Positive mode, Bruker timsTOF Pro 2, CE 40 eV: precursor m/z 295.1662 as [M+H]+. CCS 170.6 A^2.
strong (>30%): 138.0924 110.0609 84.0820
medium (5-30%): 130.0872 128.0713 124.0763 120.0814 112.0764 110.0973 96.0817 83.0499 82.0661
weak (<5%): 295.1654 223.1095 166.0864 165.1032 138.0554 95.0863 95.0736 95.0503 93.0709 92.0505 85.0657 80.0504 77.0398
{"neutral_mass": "294.1580", "formula": "C15H22N2O4", "smiles": "n1oc(CC)c(CC(=O)N2CCC(C)(C(=O)O)C2)c1CC"}
